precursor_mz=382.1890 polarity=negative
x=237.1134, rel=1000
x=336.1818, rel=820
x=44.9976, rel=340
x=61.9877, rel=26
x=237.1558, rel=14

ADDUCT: [M+HCOO]-
NEUTRAL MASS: 337.1903
FORMULA: C19H23N5O
FRAGMENTS: 336.1818 C19H22N5O-; 237.1134 C14H13N4-
GROUPS: amide; benzene ring; pyrimidine
NAME: N-BUTYL-2-{5,7-DIMETHYL-2-PHENYL-[1,2,4]TRIAZOLO[1,5-A]PYRIMIDIN-6-YL}ACETAMIDE
SMILES: CCCCNC(=O)Cc1c(C)nc2nc(-c3ccccc3)nn2c1C
INSTRUMENT: Orbitrap ID-X
COLLISION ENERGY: NCE 20%
